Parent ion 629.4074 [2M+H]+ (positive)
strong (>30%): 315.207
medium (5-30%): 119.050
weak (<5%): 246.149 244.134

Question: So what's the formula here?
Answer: C19H26N2O2
Question: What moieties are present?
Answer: amide, tertiary amine, benzene ring, pyrrolidine
Question: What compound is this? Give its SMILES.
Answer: O=C(c1cccc(CN2CCCC2)c1)N1CCC2(CCOC2)C1
Question: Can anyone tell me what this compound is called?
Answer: 7-{3-[(pyrrolidin-1-yl)methyl]benzoyl}-2-oxa-7-azaspiro[4.4]nonane
Question: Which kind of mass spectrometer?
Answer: Bruker timsTOF Pro 2
Question: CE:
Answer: 20/40/60 eV combined
Question: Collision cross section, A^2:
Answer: 252.9
